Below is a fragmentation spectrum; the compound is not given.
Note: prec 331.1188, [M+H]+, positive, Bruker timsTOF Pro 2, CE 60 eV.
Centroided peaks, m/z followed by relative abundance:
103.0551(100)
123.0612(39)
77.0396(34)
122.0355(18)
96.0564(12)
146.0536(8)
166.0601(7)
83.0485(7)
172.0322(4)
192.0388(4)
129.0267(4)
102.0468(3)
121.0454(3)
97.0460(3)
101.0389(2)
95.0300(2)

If [M+H]+ is correct, the neutral compound is 331.1188 - 1.0073 = 330.1115 Da.
Elemental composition C14H14F4N4O (+3.5 ppm, RDBE 8), picked from 65 formulas within 10 ppm.
Which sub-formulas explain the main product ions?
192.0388 C6H5F3N3O+, loss of C8H10FN
172.0322 C6H4F2N3O+, loss of C8H11F2N
166.0601 C5H7F3N3+, loss of C9H8FNO
122.0355 C5H4N3O+, loss of C9H11F4N
Fragmentation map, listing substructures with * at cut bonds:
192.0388 *C(=O)Nc1ccn(CC(F)(F)F)n1
166.0601 *Nc1ccn(CC(F)(F)F)n1
122.0355 *Cn1ccc(NC(*)=O)n1
Compound: c1cc(NC(=O)NCCc2cccc(F)c2)nn1CC(F)(F)F; Formula: C14H14F4N4O
